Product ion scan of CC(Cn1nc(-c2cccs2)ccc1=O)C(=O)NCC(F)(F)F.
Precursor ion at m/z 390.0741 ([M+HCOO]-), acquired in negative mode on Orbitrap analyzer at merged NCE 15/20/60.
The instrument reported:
344.068 758
177.013 806
149.007 21
44.998 999
41.003 42
